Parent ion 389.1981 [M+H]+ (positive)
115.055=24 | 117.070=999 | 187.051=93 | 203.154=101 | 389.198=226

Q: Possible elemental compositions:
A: C23H24N4O2 (+2.3 ppm), C15H28N6O4S (+4.0 ppm), C19H30ClFN2O3 (-5.3 ppm), C23H29FO2S (+9.3 ppm); 88 CHNOPSFCl formulas within 10 ppm
Q: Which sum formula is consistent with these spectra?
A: C23H24N4O2
Q: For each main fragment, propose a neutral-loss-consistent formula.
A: 203.154 C13H19N2+, 187.051 C10H7N2O2+, 117.070 C9H9+
Q: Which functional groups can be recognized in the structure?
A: amide; tertiary amine; benzene ring; piperazine
Q: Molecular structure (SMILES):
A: O=C(Cn1c(=O)cnc2ccccc21)N1CCN(CC=Cc2ccccc2)CC1
Q: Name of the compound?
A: 1-{2-oxo-2-[4-(3-phenylprop-2-en-1-yl)piperazin-1-yl]ethyl}-1,2-dihydroquinoxalin-2-one
Q: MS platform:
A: Bruker timsTOF Pro 2
Q: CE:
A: 20 eV
Q: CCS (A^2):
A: 196.5
